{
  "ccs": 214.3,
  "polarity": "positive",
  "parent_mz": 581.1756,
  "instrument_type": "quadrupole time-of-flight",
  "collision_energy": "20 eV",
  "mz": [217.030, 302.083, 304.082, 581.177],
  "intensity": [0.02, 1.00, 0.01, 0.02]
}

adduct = [2M+Na]+
neutral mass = 279.0929
formula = C14H17NO3S
fragments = 302.083 C14H17NNaO3S+
